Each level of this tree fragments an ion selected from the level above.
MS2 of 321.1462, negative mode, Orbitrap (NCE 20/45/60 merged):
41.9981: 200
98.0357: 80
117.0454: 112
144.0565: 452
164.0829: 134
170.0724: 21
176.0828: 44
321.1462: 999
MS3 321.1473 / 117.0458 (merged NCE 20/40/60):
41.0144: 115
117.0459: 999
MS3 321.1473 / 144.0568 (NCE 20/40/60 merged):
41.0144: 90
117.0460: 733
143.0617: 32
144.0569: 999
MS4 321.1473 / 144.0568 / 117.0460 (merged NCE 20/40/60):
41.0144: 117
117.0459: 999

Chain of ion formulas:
C17H17N6O-, minus C9H11N3O gives C8H6N3-, minus CHN gives C7H5N2-
Adduct	[M-H]-
Formula	C17H18N6O
Name	3-[3-cyclopropyl-1-(quinazolin-4-yl)pyrrolidin-2-yl]-4,5-dihydro-1H-1,2,4-triazol-5-one
Smiles	C1(C2CCN(c3ncnc4ccccc34)C2c2n[nH]c(=O)[nH]2)CC1
